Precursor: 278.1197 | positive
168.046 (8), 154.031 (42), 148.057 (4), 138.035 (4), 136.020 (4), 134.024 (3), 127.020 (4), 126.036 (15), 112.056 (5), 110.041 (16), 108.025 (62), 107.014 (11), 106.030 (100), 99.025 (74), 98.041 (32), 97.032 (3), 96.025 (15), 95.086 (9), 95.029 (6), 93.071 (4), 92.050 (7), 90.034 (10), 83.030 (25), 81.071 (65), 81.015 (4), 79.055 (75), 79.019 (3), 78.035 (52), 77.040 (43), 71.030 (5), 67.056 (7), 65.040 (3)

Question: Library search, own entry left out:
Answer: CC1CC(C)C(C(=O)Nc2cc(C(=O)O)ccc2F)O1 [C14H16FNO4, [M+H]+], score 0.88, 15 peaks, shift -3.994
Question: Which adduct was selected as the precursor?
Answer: [M+H]+
Question: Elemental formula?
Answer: C15H16FNO3
Question: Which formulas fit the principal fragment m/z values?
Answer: 154.031 C7H5FNO2+; 108.025 C6H3FN+; 81.071 C6H9+
Question: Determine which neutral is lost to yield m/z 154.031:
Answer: C8H12O
Question: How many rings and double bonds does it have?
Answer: 8
Question: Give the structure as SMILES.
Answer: O=C(CC1=CCCCC1)Nc1cc(C(=O)O)ccc1F
Question: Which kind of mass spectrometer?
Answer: Bruker timsTOF Pro 2
Question: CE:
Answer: 60 eV
Question: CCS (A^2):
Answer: 167.3
